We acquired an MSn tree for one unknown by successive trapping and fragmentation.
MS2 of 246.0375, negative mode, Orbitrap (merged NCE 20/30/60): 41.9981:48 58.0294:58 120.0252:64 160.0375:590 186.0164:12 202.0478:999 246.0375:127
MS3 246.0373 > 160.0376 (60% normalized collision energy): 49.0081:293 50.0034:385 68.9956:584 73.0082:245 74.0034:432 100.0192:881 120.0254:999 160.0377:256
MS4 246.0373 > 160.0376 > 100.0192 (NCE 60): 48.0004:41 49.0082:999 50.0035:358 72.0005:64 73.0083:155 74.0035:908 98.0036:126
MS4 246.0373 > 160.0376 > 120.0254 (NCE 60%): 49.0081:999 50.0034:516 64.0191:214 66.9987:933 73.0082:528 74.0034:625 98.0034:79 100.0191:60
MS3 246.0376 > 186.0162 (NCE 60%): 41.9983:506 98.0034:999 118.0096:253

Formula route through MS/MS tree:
C10H7F3NO3- -(C3H2O3)-> C7H5F3N- -(F3H3)-> C7H2N-
C10H7F3NO3- -(C3H2O3)-> C7H5F3N- -(F2H2)-> C7H3FN-
C10H7F3NO3- -(C2H4O2)-> C8H3F3NO-
{"adduct": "[M-H]-", "formula": "C10H8F3NO3", "smiles": "CC(=O)Nc1cc(C(=O)O)cc(C(F)(F)F)c1"}
